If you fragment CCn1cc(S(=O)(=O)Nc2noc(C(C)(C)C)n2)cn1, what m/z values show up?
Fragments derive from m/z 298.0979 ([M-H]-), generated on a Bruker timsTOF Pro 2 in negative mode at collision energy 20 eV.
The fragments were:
95.0621;9 [C5H7N2-] 139.0749;5 159.0233;100 [C5H7N2O2S-] 199.0295;58 298.0980;65 [C11H16N5O3S-]
CCS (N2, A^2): 174.0
